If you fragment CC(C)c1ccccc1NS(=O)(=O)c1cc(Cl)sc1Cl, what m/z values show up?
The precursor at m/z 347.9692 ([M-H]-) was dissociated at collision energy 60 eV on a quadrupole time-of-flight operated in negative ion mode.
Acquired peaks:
strong (>30%): 114.9422 [C4ClS-]
medium (5-30%): 196.0221 128.9449 93.9751
weak (<5%): 79.9720 [C4S-]
Ion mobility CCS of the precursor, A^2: 170.0
